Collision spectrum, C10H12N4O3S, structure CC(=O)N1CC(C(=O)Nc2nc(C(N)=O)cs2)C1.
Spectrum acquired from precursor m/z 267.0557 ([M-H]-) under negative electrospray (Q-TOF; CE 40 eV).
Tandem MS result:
<mz_array>95.025 97.994 99.002 112.040 126.002 141.068 153.013 166.062</mz_array>
<intensity_array>999 256 374 238 339 298 438 863</intensity_array>
<ann>"C4H3N2O-" "C3H2N2S-" "C3H3N2S-" "C5H6NO2-" "" "C6H9N2O2-" "C6H5N2OS-" ""</ann>
Ion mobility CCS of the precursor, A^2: 162.8
